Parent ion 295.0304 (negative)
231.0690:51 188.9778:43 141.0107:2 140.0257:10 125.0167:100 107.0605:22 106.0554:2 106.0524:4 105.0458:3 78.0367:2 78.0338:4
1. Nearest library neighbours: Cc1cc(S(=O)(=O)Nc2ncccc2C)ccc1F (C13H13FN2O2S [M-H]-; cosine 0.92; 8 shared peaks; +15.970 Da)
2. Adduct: [M-H]-
3. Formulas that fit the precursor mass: C13H13ClN2O2S (-3.2 ppm), C9H9ClN8S (+5.9 ppm), C10H14ClFN2O3S (-7.1 ppm), C7H8F3N6O2P (-7.3 ppm), C12H18Cl2O2S (-9.4 ppm); 70 CHNOPSFCl formulas within 10 ppm
4. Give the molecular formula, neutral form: C13H13ClN2O2S
5. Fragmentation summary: 188.9778 C7H6ClO2S-, 125.0167 C7H6Cl-, 107.0605 C6H7N2-, 106.0524 C6H6N2-, 105.0458 C6H5N2-, 78.0338 C5H4N-
6. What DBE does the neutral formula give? 8
7. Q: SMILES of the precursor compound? Cc1cc(S(=O)(=O)Nc2ncccc2C)ccc1Cl
8. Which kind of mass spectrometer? Bruker timsTOF Pro 2
9. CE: 40 eV
10. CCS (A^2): 165.7
